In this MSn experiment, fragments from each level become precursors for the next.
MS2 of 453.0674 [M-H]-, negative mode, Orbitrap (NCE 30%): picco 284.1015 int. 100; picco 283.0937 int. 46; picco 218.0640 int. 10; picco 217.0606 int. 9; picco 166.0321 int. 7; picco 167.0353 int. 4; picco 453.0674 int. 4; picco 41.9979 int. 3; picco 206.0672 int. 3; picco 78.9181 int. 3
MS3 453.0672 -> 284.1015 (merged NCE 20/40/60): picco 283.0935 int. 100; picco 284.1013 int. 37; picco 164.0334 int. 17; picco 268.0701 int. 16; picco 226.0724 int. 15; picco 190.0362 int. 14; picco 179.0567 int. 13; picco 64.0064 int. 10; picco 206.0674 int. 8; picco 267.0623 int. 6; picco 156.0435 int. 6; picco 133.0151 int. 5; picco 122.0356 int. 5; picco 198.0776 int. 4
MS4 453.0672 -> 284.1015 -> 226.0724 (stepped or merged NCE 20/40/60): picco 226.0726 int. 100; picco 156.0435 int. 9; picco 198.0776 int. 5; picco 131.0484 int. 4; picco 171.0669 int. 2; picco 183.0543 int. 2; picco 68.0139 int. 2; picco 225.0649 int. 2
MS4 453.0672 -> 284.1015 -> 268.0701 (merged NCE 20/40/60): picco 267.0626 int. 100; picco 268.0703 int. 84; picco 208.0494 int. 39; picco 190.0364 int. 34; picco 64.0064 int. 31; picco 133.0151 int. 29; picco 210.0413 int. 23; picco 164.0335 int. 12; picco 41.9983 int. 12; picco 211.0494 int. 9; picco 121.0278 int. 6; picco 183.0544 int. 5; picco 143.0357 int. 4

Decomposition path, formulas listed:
C20H18BrN6O2- -(C7H6Br)-> C13H12N6O2- -(CH4)-> C12H8N6O2-
From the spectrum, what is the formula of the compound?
C20H19BrN6O2
Candidate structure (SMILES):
Cn1c(=O)c2c(nc(NCc3cccnc3)n2Cc2cccc(Br)c2)n(C)c1=O
Assigned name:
7-[(3-bromophenyl)methyl]-1,3-dimethyl-8-(3-pyridinylmethylamino)purine-2,6-dione
